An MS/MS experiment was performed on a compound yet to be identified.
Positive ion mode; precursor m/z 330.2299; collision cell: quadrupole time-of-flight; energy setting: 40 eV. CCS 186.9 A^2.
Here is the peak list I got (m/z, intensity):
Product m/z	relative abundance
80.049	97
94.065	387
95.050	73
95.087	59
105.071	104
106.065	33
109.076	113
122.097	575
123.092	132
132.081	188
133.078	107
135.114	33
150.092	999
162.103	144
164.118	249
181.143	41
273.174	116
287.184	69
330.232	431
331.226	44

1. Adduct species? [M+H]+
2. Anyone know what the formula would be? C18H27N5O
3. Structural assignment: CN1CC(NC(=O)C23CC4CCC(N4)C2C3)C(c2cncn2C)C1
